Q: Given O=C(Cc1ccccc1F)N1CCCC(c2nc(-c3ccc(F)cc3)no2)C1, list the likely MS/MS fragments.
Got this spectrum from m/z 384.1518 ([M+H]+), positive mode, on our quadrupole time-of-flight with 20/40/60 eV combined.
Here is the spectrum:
83.0295,0.06
84.0812,0.69
94.0653,0.02
109.0452,0.87
112.0761,0.59
219.0926,0.02
220.1139,0.16
248.1144,0.41
384.1529,1.00
